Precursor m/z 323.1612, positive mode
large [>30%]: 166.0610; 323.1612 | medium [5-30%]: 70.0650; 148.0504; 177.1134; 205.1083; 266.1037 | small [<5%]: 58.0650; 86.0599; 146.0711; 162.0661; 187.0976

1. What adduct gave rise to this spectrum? [M+H]+
2. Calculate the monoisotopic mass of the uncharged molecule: 322.1542
3. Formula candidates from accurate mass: C17H18N6O (-0.9 ppm), C15H28FO2PS (+2.4 ppm), C15H27ClO5 (-2.4 ppm); 18 CHNOPSFCl formulas within 5 ppm
4. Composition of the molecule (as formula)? C17H18N6O
5. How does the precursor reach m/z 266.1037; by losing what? C3H7N
6. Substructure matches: tertiary amine, benzene ring, piperazine, pyrimidine
7. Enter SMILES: CN1CCN(c2ncncc2-c2nc(-c3ccccc3)no2)CC1
8. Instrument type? Orbitrap ID-X
9. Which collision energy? 20% (normalized)
